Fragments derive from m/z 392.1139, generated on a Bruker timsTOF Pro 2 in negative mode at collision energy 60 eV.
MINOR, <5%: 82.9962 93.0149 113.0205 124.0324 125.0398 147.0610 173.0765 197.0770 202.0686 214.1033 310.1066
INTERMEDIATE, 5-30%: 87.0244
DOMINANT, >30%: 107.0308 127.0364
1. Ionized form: [M-H]-
2. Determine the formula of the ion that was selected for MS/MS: C20H20F2NO3S-
3. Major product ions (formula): 310.1066 C19H17FNS-, 147.0610 C10H8F-, 127.0364 C7H5F2-, 107.0308 C7H4F-, 93.0149 C6H2F-, 87.0244 C7H3-, 82.9962 C4H3S-
4. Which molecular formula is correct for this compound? C20H21F2NO3S
5. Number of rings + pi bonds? 10
6. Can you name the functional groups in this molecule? carboxylic acid, alcohol, tertiary amine, benzene ring, piperidine, pyrrolidine, thiophene
7. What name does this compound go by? 3-({3-[(2,4-difluorophenyl)methyl]-3-hydroxy-8-azabicyclo[3.2.1]octan-8-yl}methyl)thiophene-2-carboxylic acid
8. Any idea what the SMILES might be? O=C(O)c1sccc1CN1C2CCC1CC(O)(Cc1ccc(F)cc1F)C2
